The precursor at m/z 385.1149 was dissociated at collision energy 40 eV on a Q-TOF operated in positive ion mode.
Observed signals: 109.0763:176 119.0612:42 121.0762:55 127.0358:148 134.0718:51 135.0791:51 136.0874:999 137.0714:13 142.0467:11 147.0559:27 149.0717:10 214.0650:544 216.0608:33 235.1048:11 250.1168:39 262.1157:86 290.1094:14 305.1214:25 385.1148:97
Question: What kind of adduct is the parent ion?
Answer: [M+H]+
Question: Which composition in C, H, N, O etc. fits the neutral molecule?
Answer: C16H18F2N4O3S
Question: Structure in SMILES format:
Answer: Cn1ncc2c1CCN(S(C)(=O)=O)C2C(=O)NCc1cccc(F)c1F
